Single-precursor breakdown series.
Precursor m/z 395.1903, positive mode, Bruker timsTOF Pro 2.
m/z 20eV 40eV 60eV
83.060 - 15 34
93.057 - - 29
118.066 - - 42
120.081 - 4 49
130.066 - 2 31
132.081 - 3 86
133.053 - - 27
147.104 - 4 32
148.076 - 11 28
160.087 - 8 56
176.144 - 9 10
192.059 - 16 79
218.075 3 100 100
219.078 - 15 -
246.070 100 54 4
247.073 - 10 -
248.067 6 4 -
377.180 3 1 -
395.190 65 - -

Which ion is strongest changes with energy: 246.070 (C12H12N3OS+) at the low end, 218.075 (C11H12N3S+) at the high end.
Precursor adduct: [M+H]+. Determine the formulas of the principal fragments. 246.070 C12H12N3OS+, 218.075 C11H12N3S+, 192.059 C9H10N3S+, 160.087 C9H10N3+, 148.076 C9H10NO+, 147.104 C10H13N+, 132.081 C9H10N+, 130.066 C9H8N+. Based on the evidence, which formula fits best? C22H26N4OS. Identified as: N-[2-(butan-2-yl)phenyl]-2-[(5-methyl-4-phenyl-4H-1,2,4-triazol-3-yl)sulfanyl]propanamide. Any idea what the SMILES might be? CCC(C)c1ccccc1NC(=O)C(C)Sc1nnc(C)n1-c1ccccc1.
